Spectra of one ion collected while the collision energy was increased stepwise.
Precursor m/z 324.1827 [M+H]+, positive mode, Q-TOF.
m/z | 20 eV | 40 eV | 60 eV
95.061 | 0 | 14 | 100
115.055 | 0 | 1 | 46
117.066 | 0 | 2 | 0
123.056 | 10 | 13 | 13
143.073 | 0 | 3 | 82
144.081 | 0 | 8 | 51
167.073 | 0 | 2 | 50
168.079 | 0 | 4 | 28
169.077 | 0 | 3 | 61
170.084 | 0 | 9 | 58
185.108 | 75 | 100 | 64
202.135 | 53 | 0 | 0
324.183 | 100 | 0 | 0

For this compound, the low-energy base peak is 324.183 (C18H22N5O+) and the high-energy base peak is 95.061 (C5H7N2+).
Fragments: 202.135 C12H16N3+, 185.108 C12H13N2+, 170.084 C11H10N2+, 169.077 C11H9N2+, 167.073 C12H9N+, 123.056 C6H7N2O+, 95.061 C5H7N2+
Formula: C18H21N5O
Smiles: Cc1cc(C)n(-c2ccccc2CNC(=O)Cc2cc(C)[nH]n2)n1
Name: N-{[2-(3,5-dimethyl-1H-pyrazol-1-yl)phenyl]methyl}-2-(5-methyl-1H-pyrazol-3-yl)acetamide
